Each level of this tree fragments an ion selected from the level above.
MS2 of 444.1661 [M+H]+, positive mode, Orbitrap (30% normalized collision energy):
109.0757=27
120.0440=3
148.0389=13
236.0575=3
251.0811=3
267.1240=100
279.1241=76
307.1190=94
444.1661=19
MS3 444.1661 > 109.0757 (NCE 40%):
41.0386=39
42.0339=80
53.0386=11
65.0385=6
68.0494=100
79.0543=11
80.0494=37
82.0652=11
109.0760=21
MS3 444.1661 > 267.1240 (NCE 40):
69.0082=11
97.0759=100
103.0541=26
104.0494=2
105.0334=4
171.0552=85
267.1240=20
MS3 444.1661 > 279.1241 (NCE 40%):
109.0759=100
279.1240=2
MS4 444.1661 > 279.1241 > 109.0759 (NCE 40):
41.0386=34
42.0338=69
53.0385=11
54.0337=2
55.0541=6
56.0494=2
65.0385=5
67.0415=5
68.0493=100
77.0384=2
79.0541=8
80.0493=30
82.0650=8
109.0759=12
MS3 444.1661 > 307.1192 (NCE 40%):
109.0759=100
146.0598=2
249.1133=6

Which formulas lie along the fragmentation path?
C24H22N5O4+ -(C9H7NO3)-> C15H15N4O+
C24H22N5O4+ -(C8H7NO3)-> C16H15N4O+
C24H22N5O4+ -(C7H7NO2)-> C17H15N4O2+
Q: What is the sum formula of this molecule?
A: C24H21N5O4
Q: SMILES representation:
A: c12cc(NC(=O)Cn3c(-n4nc(C)cc4C)nc(-c4ccccc4)cc3=O)ccc1OCO2
